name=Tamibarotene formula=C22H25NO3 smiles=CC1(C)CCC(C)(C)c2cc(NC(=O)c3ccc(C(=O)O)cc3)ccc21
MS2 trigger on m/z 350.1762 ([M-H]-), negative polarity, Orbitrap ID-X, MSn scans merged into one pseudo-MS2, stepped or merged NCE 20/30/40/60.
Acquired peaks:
# m/z, INTENSITY
276.1383, 71
290.1539, 259
291.1617, 44
306.1850, 1000
350.1745, 484
